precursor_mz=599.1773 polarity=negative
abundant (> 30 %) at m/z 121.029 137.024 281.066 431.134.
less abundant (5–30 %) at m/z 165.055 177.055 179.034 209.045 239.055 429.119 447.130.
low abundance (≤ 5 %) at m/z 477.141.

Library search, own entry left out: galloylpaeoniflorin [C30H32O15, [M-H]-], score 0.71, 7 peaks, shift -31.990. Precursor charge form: [M-H]-. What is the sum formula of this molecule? C30H32O13. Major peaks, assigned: 431.134 C22H23O9-; 429.119 C22H21O9-; 281.066 C13H13O7-; 137.024 C7H5O3-; 121.029 C7H5O2-. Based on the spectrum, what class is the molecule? Prenol lipids. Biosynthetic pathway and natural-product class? Terpenoids > Monoterpenoids > Pinane monoterpenoids. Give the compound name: mudanpioside C. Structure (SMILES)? CC12CC3(O)OC(O1)C1(COC(=O)c4ccccc4)C3CC21OC1OC(COC(=O)c2ccc(O)cc2)C(O)C(O)C1O. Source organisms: Paeonia suffruticosa, Paeonia lactiflora. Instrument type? Orbitrap ID-X. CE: NCE 30%.
